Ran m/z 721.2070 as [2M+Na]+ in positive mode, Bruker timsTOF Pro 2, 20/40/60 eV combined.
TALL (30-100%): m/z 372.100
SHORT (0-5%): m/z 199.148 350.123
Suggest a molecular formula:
C16H19N3O4S
Deduced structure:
c1(C(=O)N2Cc3ccccc3N(C)CC2C)ccc(S(N)(=O)=O)o1
Title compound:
5-(1,3-dimethyl-2,3,4,5-tetrahydro-1H-1,4-benzodiazepine-4-carbonyl)furan-2-sulfonamide
